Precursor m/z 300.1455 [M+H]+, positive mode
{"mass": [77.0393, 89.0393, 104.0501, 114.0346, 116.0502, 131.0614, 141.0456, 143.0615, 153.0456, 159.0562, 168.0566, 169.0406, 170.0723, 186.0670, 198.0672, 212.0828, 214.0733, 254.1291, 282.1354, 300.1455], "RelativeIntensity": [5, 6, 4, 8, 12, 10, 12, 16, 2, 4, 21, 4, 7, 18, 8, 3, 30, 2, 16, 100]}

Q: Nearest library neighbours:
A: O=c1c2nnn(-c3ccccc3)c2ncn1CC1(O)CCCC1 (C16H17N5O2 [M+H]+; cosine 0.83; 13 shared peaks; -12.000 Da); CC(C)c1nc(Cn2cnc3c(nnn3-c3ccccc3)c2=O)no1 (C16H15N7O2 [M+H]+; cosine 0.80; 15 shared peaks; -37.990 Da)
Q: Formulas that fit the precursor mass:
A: C15H17N5O2 (0.0 ppm), C14H21NO6 (+4.5 ppm), C14H22ClN3O2 (-6.1 ppm), C11H25NO6S (-6.8 ppm), C7H22ClN9S (-8.4 ppm); 25 CHNOPSFCl formulas within 10 ppm
Q: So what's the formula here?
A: C15H17N5O2
Q: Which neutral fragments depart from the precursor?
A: H2O (water) to 282.1354
Q: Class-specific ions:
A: 77.0393 = phenyl
Q: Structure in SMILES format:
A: C(C(O)C(C)C)n1cnc2c(nnn2-c2ccccc2)c1=O
Q: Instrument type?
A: Bruker timsTOF Pro 2
Q: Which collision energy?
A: stepped 20/40/60 eV
Q: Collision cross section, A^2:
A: 171.5
